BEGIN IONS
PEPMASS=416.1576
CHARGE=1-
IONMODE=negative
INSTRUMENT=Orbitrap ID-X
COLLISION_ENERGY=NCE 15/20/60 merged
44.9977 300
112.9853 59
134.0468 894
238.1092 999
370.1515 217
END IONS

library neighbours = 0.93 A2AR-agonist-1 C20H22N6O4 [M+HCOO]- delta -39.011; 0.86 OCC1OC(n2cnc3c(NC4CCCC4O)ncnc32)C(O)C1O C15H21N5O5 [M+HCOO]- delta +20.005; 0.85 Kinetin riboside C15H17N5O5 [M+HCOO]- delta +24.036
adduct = [M+HCOO]-
candidate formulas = C18H21N5O4 (+0.1 ppm), C13H21F4N5O3 (+3.6 ppm), C17H26ClN3O4 (-4.8 ppm); 35 CHNOPSFCl formulas within 5 ppm
formula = C18H21N5O4
fragments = 370.1515 C18H20N5O4-; 238.1092 C13H12N5-; 134.0468 C5H4N5-
diagnostic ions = 134.0468 = deprotonated adenine
smiles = OCC1OC(n2cnc3c(NCCc4ccccc4)ncnc32)C(O)C1O
